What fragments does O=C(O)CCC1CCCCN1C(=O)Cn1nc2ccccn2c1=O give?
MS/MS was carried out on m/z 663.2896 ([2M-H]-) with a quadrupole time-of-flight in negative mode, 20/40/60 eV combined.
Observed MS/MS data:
- large, 30-100%: 331.1407 [C16H19N4O4-]
- medium, 5-30%: 156.1030 [C8H14NO2-],211.1087
- small, 0-5%: 288.1352
CCS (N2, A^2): 244.4
